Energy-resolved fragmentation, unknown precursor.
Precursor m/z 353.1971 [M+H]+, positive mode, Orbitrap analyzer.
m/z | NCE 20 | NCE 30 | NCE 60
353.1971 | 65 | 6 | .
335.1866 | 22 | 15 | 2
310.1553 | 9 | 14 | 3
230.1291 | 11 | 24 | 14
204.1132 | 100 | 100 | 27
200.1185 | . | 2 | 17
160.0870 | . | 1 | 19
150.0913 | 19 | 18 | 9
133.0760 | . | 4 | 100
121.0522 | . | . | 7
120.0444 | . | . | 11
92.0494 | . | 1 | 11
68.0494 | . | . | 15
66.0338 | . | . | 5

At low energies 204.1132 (C11H14N3O+) dominates the spectrum; 133.0760 (C8H9N2+) does so at high energies.
{"fragments": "335.1866 C20H23N4O+, 310.1553 C18H20N3O2+, 230.1291 C13H16N3O+, 204.1132 C11H14N3O+, 200.1185 C12H14N3+, 160.0870 C9H10N3+, 150.0913 C9H12NO+, 133.0760 C8H9N2+", "formula": "C20H24N4O2", "smiles": "COc1ccccc1N1CCN(C(=O)c2cc(C)nc(C3CC3)n2)CC1"}
